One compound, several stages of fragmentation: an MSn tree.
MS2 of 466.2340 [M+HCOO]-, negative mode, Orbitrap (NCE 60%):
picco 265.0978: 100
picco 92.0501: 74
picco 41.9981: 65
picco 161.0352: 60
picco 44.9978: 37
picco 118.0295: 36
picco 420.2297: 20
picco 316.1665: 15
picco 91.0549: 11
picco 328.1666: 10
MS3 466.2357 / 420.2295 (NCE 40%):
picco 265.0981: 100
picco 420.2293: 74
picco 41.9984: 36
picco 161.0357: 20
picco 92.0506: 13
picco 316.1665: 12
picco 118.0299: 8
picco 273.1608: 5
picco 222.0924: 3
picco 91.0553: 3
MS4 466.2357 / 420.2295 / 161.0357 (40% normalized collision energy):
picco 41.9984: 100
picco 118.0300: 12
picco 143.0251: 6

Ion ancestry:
C26H32N3O5-, minus CH2O2 gives C25H30N3O3-, minus C17H25NO gives C8H5N2O2-
Formula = C25H31N3O3
Smiles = C(=O)(NCCc1ccccc1)c1ccc(NC(=O)N2CCC(C3CCOCC3)C2)cc1
